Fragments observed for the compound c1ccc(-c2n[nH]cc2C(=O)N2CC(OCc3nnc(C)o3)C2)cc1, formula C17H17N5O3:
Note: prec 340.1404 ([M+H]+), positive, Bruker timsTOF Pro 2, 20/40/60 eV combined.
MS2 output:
WEAK: 77.0389, 115.0537, 170.0928, 269.1033. MEDIUM: 116.0499, 144.0446. STRONG: 171.0561, 340.1404.
